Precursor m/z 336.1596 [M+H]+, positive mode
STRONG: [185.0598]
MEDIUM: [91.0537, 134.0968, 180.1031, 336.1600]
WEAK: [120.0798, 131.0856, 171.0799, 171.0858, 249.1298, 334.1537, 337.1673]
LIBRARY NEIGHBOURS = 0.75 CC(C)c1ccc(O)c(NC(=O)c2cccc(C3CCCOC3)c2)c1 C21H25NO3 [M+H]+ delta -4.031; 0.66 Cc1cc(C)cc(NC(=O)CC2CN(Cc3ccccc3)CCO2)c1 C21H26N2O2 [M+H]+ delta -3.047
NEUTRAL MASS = 335.1521
FORMULA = C21H21NO3
FRAGMENTS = 185.0598 C12H9O2+; 180.1031 C10H14NO2+; 134.0968 C9H12N+
SMILES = COc1cc2ccccc2cc1C(=O)N(CCO)Cc1ccccc1
INSTRUMENT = Bruker timsTOF Pro 2
COLLISION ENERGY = 20 eV
CCS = 179.8
